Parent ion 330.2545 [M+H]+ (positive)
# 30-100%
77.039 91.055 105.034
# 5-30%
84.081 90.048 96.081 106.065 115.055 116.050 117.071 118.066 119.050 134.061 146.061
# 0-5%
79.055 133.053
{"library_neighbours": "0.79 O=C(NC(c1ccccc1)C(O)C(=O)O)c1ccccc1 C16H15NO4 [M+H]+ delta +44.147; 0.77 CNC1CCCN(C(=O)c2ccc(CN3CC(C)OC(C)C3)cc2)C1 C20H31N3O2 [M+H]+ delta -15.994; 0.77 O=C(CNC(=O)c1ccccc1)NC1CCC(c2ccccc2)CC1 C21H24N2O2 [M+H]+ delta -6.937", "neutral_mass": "329.2467", "candidate_formulas": "C20H31N3O (+1.6 ppm), C17H32FN3O2 (-1.9 ppm), C10H29F2N9O (+2.8 ppm), C13H28FN9 (+6.2 ppm); 8 CHNOPSFCl formulas within 10 ppm", "formula": "C20H31N3O", "diagnostic_ions": "105.034 = benzoyl, 91.055 = benzyl/tropylium, 84.081 = tetrahydropyridinium (piperidine type), 77.039 = phenyl", "smiles": "CCCN(CC)Cc1ccc(C(=O)N2CCCC3CNCC32)cc1", "name": "({4-[(4aS,7aS)-octahydro-1H-pyrrolo[3,4-b]pyridine-1-carbonyl]phenyl}methyl)(ethyl)propylamine", "instrument": "Bruker timsTOF Pro 2", "collision_energy": "60 eV", "ccs": "193.3"}
